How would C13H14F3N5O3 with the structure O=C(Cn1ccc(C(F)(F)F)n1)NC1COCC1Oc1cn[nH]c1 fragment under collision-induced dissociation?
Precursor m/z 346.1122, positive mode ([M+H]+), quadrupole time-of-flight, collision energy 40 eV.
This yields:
(80.0507, 27) (85.0405, 8)[C3H5N2O+] (97.0408, 25) (98.0613, 7)[C5H8NO+] (107.0613, 62) (108.0453, 7) (123.0564, 12) (125.0714, 9)[C6H9N2O+] (135.0562, 41) (138.0469, 7) (148.0512, 13) (149.0327, 100)[C5H4F3N2+] (153.0671, 7) (193.0527, 12) (194.0561, 6)[C8H8N3O3+] (238.0739, 10)
Collision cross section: 168.8
